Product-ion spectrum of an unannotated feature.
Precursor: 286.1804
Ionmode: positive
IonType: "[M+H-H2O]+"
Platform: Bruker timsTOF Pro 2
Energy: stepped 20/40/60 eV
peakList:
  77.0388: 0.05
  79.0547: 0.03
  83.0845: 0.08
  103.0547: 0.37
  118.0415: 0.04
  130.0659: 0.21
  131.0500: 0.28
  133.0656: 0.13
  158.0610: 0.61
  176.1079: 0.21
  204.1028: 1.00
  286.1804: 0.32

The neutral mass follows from [M+H-H2O]+ as 286.1804 + 17.0033 = 303.1837 Da.
Mass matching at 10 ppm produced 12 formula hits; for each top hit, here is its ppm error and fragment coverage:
C18H25NO3 +0.8 ppm, 97%
C8H23F2N7O3 +2.1 ppm, 65%
C13H26ClN5O +3.6 ppm, 77%
Of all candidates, C18H25NO3 explains the product ions best (+0.8 ppm, RDBE 7).
Assign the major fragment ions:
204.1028 C12H14NO2+, loss of C6H10
176.1079 C11H14NO+, loss of C7H10O
158.0610 C10H8NO+, loss of C8H16O
131.0500 C9H7O+, loss of C9H17NO
103.0547 C8H7+, loss of C10H17NO2
Assign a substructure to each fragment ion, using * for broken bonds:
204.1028 *C(=O)c1ccccc1CCC(=O)N(*)CC
176.1079 *c1ccccc1CCC(=O)N(*)CC
103.0547 *CCc1ccccc1*
Candidate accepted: CCN(C(=O)CCc1ccccc1C(=O)O)C1CCCCC1, C18H25NO3.
